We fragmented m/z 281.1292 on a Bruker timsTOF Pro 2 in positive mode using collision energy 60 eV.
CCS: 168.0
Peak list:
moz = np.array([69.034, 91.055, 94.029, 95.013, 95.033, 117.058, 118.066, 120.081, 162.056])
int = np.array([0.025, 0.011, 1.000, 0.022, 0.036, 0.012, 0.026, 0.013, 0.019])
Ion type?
[M+H]+
Molecular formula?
C17H16N2O2
Which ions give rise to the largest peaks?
94.029 C5H4NO+
Report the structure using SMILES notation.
Cc1oc(-c2ccco2)nc1CN1CCc2ccccc21
